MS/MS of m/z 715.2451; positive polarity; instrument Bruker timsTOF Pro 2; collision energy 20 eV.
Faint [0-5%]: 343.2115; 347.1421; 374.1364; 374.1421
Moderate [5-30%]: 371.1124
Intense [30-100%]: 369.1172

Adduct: [2M+Na]+
Q: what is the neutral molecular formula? C14H20F2N4O2S
Formula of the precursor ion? C28H40F4N8NaO4S2+
